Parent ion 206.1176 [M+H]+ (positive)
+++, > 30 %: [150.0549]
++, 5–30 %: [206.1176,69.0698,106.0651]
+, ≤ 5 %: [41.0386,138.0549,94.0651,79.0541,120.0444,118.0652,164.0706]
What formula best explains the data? C12H15NO2. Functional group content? carboxylic acid, aniline nitrogen, benzene ring, piperidine. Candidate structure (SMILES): O=C(O)c1ccc(N2CCCCC2)cc1. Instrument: Orbitrap ID-X. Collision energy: 45% (normalized).
